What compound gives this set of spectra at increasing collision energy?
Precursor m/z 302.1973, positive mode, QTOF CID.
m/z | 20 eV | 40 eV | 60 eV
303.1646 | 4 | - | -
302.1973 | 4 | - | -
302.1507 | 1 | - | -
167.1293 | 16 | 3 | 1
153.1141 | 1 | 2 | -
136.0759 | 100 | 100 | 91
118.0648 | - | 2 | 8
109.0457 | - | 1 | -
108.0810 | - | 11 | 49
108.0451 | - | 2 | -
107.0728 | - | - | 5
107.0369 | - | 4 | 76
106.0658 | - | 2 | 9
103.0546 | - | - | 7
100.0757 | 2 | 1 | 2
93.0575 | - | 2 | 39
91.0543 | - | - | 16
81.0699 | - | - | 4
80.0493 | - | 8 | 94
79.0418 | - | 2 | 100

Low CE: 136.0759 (C8H10NO+) most intense. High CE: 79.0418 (C5H5N+) most intense.
1. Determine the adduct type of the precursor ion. [M+H]+
2. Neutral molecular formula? C16H23N5O
3. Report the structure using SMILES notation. CCCc1[nH]ccc1C(=O)N1CCCC(Cn2ccnn2)C1
